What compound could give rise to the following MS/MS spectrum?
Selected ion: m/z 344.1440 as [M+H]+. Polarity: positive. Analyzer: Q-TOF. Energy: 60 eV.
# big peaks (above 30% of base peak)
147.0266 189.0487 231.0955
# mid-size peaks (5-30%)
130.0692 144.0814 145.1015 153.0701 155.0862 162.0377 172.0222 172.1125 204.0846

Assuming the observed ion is [M+H]+, M is 344.1440 - 1.0073 = 343.1367 Da.
Elemental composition C18H21N3O2S (+3.7 ppm, RDBE 10), picked from 56 formulas within 10 ppm.
Top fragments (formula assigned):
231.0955 C13H15N2S+, loss of C5H7NO2
189.0487 C10H9N2S+, loss of C8H13NO2
172.0222 C10H6NS+, loss of C8H16N2O2
Annotated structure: 2-acetamido-N-[4-(5,6,7,8-tetrahydronaphthalen-2-yl)-1,3-thiazol-2-yl]propanamide (C18H21N3O2S), CC(=O)NC(C)C(=O)Nc1nc(-c2ccc3c(c2)CCCC3)cs1
